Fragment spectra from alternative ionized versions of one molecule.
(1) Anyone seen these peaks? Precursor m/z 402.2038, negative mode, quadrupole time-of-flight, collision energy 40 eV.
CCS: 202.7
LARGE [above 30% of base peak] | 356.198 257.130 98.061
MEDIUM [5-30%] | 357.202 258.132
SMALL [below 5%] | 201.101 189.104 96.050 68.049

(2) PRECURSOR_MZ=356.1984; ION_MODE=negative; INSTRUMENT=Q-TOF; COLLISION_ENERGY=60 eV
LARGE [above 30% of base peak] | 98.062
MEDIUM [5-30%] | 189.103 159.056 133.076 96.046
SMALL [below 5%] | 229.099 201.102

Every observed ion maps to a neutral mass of 357.2056 from 402.2038 as [M+HCOO]-; 357.2057 from 356.1984 as [M-H]-.
1. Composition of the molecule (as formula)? C20H27N3O3
2. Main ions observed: from the [M+HCOO]- precursor, 356.198 C20H26N3O3-, 257.130 C15H17N2O2-, 189.104 C11H13N2O-, 98.061 C5H8NO-
3. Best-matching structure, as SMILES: CC(CC(=O)Nc1cccc(N2CCCCC2=O)c1)N1CCCCC1=O
